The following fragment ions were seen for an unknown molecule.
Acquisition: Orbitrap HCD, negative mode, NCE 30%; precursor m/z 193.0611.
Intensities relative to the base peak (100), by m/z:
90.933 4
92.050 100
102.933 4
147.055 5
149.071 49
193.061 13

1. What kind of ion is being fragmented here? [M-H]-
2. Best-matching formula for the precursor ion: C9H9N2O3-
3. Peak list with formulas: 149.071 C8H9N2O-; 147.055 C8H7N2O-; 92.050 C6H6N-
4. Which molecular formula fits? C9H10N2O3
5. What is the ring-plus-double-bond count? 6
6. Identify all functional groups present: carboxylic acid, amide, aniline nitrogen, benzene ring
7. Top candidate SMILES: Nc1ccc(C(=O)NCC(=O)O)cc1
8. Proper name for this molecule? 4-Aminohippuric acid
